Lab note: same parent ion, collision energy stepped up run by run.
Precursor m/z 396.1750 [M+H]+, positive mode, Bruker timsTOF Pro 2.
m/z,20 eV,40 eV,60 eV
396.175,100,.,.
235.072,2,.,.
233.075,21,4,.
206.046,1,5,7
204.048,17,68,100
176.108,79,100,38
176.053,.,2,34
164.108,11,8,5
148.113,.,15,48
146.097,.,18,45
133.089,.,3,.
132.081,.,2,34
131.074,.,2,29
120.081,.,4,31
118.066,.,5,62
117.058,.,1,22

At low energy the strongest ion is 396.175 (C22H26N3O2S+), but at high energy 204.048 (C11H10NOS+) outgrows it.
{"formula": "C22H25N3O2S", "smiles": "Cc1cc(C)c2c(C)c(C(=O)NCc3ccccc3N3CCOCC3)sc2n1"}
